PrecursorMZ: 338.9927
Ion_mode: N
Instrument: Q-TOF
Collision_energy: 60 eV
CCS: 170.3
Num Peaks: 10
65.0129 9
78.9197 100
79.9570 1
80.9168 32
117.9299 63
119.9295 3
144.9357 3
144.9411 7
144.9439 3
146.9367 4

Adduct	[M-H]-
Formula	C12H13BrN4OS
Smiles	O=C(NC1(c2nccs2)CCCC1)c1[nH]ncc1Br
Name	4-bromo-N-[1-(1,3-thiazol-2-yl)cyclopentyl]-1H-pyrazole-5-carboxamide
